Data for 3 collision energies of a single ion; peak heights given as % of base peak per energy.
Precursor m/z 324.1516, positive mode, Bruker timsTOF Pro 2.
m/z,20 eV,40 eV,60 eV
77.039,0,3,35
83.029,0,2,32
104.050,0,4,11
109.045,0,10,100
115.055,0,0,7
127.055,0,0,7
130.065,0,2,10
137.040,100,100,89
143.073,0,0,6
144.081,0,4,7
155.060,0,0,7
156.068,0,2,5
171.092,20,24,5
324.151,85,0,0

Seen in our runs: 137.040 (C8H6FO+) tops the low-energy scan, 109.045 (C7H6F+) tops the high-energy scan.
adduct: [M+H]+
fragments: 137.040 C8H6FO+, 130.065 C9H8N+, 109.045 C7H6F+, 104.050 C7H6N+, 77.039 C6H5+
formula: C19H18FN3O
smiles: Cc1ccc(C(=O)NCCc2cnn(-c3ccccc3)c2)c(F)c1
